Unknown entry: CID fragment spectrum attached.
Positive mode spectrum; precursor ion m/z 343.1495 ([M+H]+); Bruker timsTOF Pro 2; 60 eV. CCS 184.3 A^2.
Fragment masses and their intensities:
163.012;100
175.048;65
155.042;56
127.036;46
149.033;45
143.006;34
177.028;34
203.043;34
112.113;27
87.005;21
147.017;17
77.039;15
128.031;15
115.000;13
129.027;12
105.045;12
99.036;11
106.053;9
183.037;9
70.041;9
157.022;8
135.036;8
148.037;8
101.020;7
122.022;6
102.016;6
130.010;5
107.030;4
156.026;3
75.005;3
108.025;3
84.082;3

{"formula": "C14H17F3N6O", "groups": "amide, pyrazole, trifluoromethyl", "smiles": "CC(NC(=O)c1cc(C(F)(F)F)nn1C1CC1)C(C)n1cncn1", "name": "1-cyclopropyl-N-[3-(1H-1,2,4-triazol-1-yl)butan-2-yl]-3-(trifluoromethyl)-1H-pyrazole-5-carboxamide"}
